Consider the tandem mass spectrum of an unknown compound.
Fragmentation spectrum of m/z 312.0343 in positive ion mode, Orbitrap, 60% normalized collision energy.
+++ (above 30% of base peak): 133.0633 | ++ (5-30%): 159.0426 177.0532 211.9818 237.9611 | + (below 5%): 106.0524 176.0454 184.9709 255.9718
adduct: [M+H]+
neutral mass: 311.0269
precursor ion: C12H15BrN3O2+
fragments: 211.9818 C7H7BrN3+; 177.0532 C8H7N3O2+; 133.0633 C7H7N3+
formula: C12H14BrN3O2
rdbe: 7
groups: carbamate, benzene ring, pyrazole, aryl bromide
smiles: CC(C)(C)OC(=O)Nc1cc2cn[nH]c2cc1Br
